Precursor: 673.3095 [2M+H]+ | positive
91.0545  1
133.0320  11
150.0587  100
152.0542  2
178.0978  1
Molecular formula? C17H24N2O3S
Assign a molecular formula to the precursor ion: C34H49N4O6S2+
Fragment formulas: 150.0587 C5H12NO2S+; 133.0320 C5H9O2S+
Detected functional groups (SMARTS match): sulfone; urea; benzene ring
What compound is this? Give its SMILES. O=C(NCC1CC(c2ccccc2)C1)NC1CCCS(=O)(=O)C1
Instrument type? Bruker timsTOF Pro 2
Energy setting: 60 eV
Collision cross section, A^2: 255.2
